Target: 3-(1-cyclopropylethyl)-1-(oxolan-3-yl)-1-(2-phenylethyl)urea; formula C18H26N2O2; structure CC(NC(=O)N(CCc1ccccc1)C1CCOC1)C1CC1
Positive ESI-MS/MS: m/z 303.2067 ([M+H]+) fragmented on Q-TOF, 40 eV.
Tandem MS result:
strong (>30%): 105.070 [C8H9+]
medium (5-30%): 79.055 [C6H7+] 103.055 [C8H7+] 235.144 [C13H19N2O2+]
weak (<5%): 77.039 [C6H5+] 164.108 [C10H14NO+] 192.138 [C12H18NO+]
